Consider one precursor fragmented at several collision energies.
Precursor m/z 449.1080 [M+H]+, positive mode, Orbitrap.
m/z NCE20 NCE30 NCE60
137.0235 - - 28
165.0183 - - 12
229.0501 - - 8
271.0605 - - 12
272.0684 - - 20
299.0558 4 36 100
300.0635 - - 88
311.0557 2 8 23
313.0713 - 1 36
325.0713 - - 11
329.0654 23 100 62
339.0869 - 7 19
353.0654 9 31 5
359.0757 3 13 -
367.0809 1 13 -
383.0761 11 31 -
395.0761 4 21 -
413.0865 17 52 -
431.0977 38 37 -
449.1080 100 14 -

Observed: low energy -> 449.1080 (C21H21O11+) base peak; high energy -> 299.0558 (C16H11O6+) base peak.
fragments: 431.0977 C21H19O10+; 413.0865 C21H17O9+; 395.0761 C21H15O8+; 383.0761 C20H15O8+; 367.0809 C20H15O7+; 359.0757 C18H15O8+; 353.0654 C19H13O7+; 329.0654 C17H13O7+
formula: C21H20O11
class: Flavonoids / Flavonoid glycosides
smiles: O=c1cc(-c2ccc(O)c(O)c2)oc2c(C3OC(CO)C(O)C(O)C3O)c(O)cc(O)c12
name: Orientin
